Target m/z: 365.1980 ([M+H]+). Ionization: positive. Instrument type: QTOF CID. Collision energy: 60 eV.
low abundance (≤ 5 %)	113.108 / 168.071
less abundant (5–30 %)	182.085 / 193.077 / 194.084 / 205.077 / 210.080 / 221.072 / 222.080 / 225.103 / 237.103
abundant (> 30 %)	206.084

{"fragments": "222.080 C14H10N2O+, 206.084 C14H10N2+, 194.084 C13H10N2+", "formula": "C21H24N4O2", "smiles": "c1(OC)ccc(-n2c(CN3CCCNC(=O)C3C)nc3ccccc32)cc1"}
